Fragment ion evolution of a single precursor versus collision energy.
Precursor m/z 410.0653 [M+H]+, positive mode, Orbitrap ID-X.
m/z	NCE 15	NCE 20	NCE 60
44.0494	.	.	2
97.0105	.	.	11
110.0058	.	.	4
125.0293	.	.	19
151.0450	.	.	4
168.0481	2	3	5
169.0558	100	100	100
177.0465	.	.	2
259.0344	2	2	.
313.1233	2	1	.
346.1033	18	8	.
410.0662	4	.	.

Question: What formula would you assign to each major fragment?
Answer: 169.0558 C8H11NOS+; 125.0293 C6H7NS+
Question: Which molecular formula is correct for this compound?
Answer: C17H16FN3O4S2
Question: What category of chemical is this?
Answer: Organoheterocyclic compounds > Isoquinolines and derivatives > Isoquinolones and derivatives
Question: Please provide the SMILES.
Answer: O=c1[nH]ccc2cc(F)c(NS(=O)(=O)c3ccc(N4CCC(O)C4)s3)cc12
